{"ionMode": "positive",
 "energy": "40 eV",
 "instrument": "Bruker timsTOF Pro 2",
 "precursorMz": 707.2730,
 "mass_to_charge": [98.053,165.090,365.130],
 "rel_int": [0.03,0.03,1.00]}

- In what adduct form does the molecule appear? [2M+Na]+
- State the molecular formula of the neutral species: C14H17F3N6O
- Which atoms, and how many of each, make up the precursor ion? C28H34F6N12NaO2+
- Best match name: 1-(piperidin-1-yl)-3-{[5-(trifluoromethyl)-[1,2,4]triazolo[1,5-a]pyrimidin-7-yl]amino}propan-1-one
- Inferred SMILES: O=C(CCNc1cc(C(F)(F)F)nc2ncnn12)N1CCCCC1
